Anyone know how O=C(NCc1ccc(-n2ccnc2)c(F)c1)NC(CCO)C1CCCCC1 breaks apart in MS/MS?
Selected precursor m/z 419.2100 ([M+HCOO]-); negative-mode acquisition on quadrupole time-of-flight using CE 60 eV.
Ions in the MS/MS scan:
Mz <- c(90.033, 137.096, 138.092, 141.046, 161.052, 214.064)
int <- c(0.04, 0.11, 0.67, 0.34, 1.00, 0.02)
ion <- c("C6H4N-", "C9H13O-", "C8H12NO-", "C9H5N2-", "C9H6FN2-", NA)
CCS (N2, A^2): 207.1
